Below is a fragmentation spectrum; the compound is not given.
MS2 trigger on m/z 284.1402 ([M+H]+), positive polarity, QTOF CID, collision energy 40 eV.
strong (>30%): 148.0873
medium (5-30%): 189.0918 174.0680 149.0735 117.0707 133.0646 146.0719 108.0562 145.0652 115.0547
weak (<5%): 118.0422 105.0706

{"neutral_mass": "283.1321", "precursor_ion": "C16H18N3O2+", "fragments": "189.0918 C12H13O2+; 148.0873 C8H10N3+; 146.0719 C8H8N3+; 145.0652 C10H9O+; 133.0646 C9H9O+; 117.0707 C9H9+; 115.0547 C9H7+; 108.0562 C5H6N3+", "formula": "C16H17N3O2", "rdbe": "10", "groups": "aniline nitrogen; benzene ring; pyrrolidine; pyrimidine", "smiles": "c1cnc(N2CCCC2c2ccc3c(c2)OCCO3)nc1"}
